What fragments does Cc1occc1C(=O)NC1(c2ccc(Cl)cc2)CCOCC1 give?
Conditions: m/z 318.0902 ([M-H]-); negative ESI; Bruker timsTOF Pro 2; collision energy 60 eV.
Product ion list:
m/z=81.0351; relInt=1000; annotation=C5H5O-
m/z=111.0009; relInt=110; annotation=C6H4Cl-
m/z=114.0339; relInt=60; annotation=C8H4N-
m/z=122.0256; relInt=89; annotation=C6H4NO2-
m/z=123.0344; relInt=113; annotation=C6H5NO2-
m/z=133.0527; relInt=74; annotation=C8H7NO-
m/z=134.0630; relInt=145; annotation=C8H8NO-
m/z=178.0084; relInt=269; annotation=C9H5ClNO-
